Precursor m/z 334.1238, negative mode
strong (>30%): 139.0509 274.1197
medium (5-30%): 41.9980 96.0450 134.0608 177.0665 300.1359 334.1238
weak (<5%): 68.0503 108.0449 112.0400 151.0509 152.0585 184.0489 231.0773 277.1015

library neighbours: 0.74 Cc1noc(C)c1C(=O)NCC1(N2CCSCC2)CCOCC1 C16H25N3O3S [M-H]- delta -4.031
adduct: [M-H]-
candidate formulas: C14H15F2N7O (+1.4 ppm), C16H21N3O3S (+2.1 ppm), C10H23F2N3O5S (-4.7 ppm); 28 CHNOPSFCl formulas within 5 ppm
formula: C16H21N3O3S
fragments: 300.1359 C16H18N3O3-, 274.1197 C14H16N3O3-, 177.0665 C9H9N2O2-, 151.0509 C7H7N2O2-, 139.0509 C6H7N2O2-, 134.0608 C8H8NO-, 96.0450 C5H6NO-, 41.9980 CNO-
smiles: Cc1noc(C)c1C(=O)NCC(c1ccoc1)N1CCSCC1
instrument: Orbitrap ID-X
collision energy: NCE 30
